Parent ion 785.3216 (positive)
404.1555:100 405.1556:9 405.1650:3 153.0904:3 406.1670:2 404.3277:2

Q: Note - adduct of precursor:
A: [2M+Na]+
Q: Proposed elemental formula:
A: C19H22F3N3O2
Q: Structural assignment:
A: CC(C)CN(Cc1cccc(C(F)(F)F)c1)C(=O)c1cn2c(n1)COCC2
Q: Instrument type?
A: Bruker timsTOF Pro 2
Q: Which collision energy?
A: 60 eV
Q: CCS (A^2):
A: 273.0
